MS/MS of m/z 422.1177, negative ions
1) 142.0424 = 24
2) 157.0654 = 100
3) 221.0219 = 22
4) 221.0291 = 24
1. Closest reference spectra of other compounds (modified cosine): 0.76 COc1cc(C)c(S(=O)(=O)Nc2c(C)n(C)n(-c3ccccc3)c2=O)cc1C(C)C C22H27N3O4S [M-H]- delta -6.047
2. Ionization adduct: [M-H]-
3. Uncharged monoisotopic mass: 423.1253
4. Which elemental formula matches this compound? C22H21N3O4S
5. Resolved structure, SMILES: COc1ccc(S(=O)(=O)Nc2c(C)n(C)n(-c3ccccc3)c2=O)c2ccccc12
6. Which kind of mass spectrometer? Bruker timsTOF Pro 2
7. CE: 40 eV
8. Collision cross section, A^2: 281.0
